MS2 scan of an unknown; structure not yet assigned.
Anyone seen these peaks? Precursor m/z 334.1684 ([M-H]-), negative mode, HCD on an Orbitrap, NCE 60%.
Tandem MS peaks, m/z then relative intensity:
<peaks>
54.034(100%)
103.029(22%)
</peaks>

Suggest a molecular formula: C19H21N5O
Which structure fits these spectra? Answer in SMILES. CN(C)c1cccc(C(=O)NCc2cc(-c3cccnc3)nn2C)c1
